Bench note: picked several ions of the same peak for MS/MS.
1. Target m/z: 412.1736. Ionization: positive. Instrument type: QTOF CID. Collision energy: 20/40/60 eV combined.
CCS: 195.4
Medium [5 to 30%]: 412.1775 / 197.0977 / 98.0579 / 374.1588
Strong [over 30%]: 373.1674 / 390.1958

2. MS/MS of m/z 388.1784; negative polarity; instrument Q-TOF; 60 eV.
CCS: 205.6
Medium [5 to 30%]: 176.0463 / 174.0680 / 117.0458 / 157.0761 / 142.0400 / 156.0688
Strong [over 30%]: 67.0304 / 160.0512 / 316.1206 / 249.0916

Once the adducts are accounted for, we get 389.1844 from 412.1736 as [M+Na]+, 389.1857 from 388.1784 as [M-H]-.
1. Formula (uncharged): C22H23N5O2
2. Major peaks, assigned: from the [M-H]- precursor, 316.1206 C18H14N5O-; 176.0463 C8H6N3O2-; 174.0680 C9H8N3O-; 160.0512 C8H6N3O-; 67.0304 C3H3N2-
3. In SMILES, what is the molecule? NC(=O)c1ccc(N2CCCC2)c(NC(=O)c2ccc(Cn3cccn3)cc2)c1
